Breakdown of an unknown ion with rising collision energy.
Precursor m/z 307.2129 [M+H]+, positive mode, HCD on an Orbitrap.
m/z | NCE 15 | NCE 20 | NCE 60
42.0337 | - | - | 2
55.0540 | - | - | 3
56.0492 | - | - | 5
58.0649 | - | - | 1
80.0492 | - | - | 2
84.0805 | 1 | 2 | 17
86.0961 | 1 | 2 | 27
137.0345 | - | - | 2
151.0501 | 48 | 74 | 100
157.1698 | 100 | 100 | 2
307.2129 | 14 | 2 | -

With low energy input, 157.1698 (C9H21N2+) is the prominent product ion; with high energy input, 151.0501 (C7H7N2O2+) is.
Q: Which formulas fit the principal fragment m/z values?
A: 157.1698 C9H21N2+; 151.0501 C7H7N2O2+; 86.0961 C5H12N+; 84.0805 C5H10N+
Q: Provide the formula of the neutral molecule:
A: C16H26N4O2
Q: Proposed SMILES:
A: CCN(CC)CC1CCN(C(=O)Nc2ccn(C)c(=O)c2)C1
